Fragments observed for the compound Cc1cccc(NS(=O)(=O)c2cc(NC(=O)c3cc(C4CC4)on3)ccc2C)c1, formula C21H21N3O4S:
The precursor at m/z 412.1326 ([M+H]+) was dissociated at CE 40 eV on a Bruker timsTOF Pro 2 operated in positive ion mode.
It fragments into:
106.066	22	C7H8N+
107.073	100	C7H9N+
122.061	13
136.040	6	C7H6NO2+
196.105	3
239.119	4
CCS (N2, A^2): 206.7
